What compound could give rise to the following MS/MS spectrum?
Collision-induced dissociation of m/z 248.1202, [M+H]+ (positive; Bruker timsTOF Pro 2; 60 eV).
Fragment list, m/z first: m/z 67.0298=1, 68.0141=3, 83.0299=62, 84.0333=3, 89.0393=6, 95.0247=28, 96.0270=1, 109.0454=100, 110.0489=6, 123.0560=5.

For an [M+H]+ ion, the uncharged species has mass 248.1202 - 1.0073 = 247.1129 Da.
Mass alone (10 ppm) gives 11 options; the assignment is C13H14FN3O, error +3.4 ppm, RDBE 8.
Sub-formulas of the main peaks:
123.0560 C6H7N2O+, loss of C7H8FN
109.0454 C7H6F+, loss of C6H9N3O; fluorobenzyl
95.0247 C4H3N2O+, loss of C9H12FN
Fragment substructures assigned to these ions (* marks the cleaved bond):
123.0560 *C(=O)c1cn(CC)cn1
109.0454 *Cc1ccc(F)cc1
95.0247 *C(=O)c1cn(*)cn1
The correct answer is 1-ethyl-N-[(4-fluorophenyl)methyl]-1H-imidazole-4-carboxamide, C13H14FN3O, SMILES CCn1cnc(C(=O)NCc2ccc(F)cc2)c1.
